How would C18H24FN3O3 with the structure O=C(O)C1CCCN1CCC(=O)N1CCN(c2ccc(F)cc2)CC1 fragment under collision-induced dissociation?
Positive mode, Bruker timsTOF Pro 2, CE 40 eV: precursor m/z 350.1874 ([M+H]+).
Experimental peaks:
70.0658 4 C4H8N+
84.0812 3 C5H10N+
100.0761 60 C5H10NO+
128.0710 100 C6H10NO2+
181.1140 5 C10H14FN2+
207.0932 4 C11H12FN2O+
235.1242 11 C13H16FN2O+
